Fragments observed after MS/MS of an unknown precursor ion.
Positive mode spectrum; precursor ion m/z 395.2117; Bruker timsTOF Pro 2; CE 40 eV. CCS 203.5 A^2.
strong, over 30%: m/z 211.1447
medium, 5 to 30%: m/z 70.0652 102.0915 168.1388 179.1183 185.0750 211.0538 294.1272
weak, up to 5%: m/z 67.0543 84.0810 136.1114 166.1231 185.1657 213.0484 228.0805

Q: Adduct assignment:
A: [M+H]+
Q: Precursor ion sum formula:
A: C19H31N4O3S+
Q: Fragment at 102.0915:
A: C5H12NO+
Q: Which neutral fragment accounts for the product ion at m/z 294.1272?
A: C5H11NO
Q: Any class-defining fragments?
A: 70.0652 = pyrrolinium (proline/pyrrolidine immonium)
Q: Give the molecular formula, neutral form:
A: C19H30N4O3S
Q: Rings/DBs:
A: 7
Q: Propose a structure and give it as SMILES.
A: COC1CCN(C2CCCC2NC(=O)Nc2ncc(C3CCOCC3)s2)C1
